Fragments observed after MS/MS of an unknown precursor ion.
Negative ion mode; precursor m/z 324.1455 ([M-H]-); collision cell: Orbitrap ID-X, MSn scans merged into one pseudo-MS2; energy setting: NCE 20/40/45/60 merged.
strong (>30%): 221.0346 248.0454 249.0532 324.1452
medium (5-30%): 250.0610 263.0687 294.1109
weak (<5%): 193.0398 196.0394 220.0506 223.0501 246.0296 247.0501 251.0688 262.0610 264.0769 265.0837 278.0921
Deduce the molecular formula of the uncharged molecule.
C17H19N5O2
Translate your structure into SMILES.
NCCNc1ccc(NCCN)c2c1C(=O)c1ccncc1C2=O
What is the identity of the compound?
Pixantrone
